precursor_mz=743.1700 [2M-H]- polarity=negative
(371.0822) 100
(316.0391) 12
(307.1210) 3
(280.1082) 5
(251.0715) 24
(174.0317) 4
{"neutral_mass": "372.0892", "formula": "C17H16N4O4S", "smiles": "O=C(Nc1ccc2[nH]c(=O)[nH]c2c1)c1cccc(S(=O)(=O)NC2CC2)c1", "instrument": "Bruker timsTOF Pro 2", "collision_energy": "20/40/60 eV combined", "ccs": "263.5"}
